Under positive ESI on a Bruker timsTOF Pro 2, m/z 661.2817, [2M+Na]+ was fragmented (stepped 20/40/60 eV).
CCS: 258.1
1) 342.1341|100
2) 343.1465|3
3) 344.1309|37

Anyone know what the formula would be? C17H22ClN3O.
